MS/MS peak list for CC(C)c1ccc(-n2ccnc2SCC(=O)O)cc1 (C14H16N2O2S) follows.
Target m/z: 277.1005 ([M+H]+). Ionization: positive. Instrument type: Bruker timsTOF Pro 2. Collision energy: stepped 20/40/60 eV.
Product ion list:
(130.065,189); (175.033,179); (189.048,349); (201.049,116); (203.064,142); (217.080,306); (259.090,296); (277.101,1000)
Collision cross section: 165.8
